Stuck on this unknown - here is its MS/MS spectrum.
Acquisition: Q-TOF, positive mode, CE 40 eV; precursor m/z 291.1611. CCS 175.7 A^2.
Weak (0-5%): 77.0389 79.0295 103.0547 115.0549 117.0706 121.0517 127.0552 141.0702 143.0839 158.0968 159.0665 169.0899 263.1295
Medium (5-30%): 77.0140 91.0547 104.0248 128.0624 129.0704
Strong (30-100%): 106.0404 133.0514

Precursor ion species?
[M+H]+
Deduce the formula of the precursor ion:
C18H19N4+
Q: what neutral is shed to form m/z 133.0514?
C12H14
From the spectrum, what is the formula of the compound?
C18H18N4
Index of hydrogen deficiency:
12
Groups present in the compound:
aniline nitrogen; nitrile; benzene ring; pyrrolidine
What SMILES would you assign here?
N#Cc1cncc(N2CC(c3ccccc3)C3(CCC3)C2)n1
Name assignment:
6-{8-phenyl-6-azaspiro[3.4]octan-6-yl}pyrazine-2-carbonitrile
